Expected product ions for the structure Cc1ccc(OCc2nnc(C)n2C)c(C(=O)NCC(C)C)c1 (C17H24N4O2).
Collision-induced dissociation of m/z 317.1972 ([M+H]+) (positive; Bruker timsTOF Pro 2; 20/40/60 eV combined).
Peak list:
**TALL, > 30 %** 110.072 / 244.108
**MEDIUM, 5–30 %** 218.130 / 315.182 / 317.197
**SHORT, ≤ 5 %** 136.040 / 152.119 / 208.134
